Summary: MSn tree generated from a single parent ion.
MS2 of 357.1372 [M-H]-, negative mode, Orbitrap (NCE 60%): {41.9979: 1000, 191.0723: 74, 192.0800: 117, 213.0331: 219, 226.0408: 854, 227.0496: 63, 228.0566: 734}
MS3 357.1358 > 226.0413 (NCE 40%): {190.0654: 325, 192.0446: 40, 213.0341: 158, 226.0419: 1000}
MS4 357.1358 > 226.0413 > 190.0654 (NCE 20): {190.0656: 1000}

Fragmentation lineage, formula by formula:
C20H22ClN2O2- -(C6H13NO2)-> C14H9ClN- -(ClH)-> C14H8N-
Formula: C20H23ClN2O2
Smiles: CC(C(=O)NC(CO)C(C)C)c1ccc2c(c1)[nH]c1ccc(Cl)cc12
